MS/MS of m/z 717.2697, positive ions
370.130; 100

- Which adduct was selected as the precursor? [2M+Na]+
- Give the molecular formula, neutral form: C16H18FN5O3
- MS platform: Bruker timsTOF Pro 2
- Collision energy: 20 eV
- Collision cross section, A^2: 246.9
